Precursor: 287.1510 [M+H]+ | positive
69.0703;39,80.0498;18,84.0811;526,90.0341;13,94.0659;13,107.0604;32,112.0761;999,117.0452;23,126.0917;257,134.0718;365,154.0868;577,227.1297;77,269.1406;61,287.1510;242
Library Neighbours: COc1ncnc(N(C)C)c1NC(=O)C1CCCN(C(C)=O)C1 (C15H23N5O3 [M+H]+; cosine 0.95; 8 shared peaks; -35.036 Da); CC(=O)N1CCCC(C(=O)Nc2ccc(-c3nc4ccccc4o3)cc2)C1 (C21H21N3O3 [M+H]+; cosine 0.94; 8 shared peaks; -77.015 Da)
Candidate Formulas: C15H18N4O2 (+2.6 ppm), C14H23ClN2O2 (-3.8 ppm), C8H23FN6S2 (+9.6 ppm); 22 CHNOPSFCl formulas within 10 ppm
Formula: C15H18N4O2
Groups: amide, benzene ring, piperidine, pyrazole
Smiles: CC(=O)N1CCCC(C(=O)Nc2ccc3c[nH]nc3c2)C1
Instrument: Bruker timsTOF Pro 2
Collision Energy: stepped 20/40/60 eV
Ccs: 170.7
